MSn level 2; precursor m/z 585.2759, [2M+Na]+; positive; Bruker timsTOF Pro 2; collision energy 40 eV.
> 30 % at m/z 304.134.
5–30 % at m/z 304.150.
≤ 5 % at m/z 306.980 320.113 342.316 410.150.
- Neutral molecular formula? C15H20FNO3
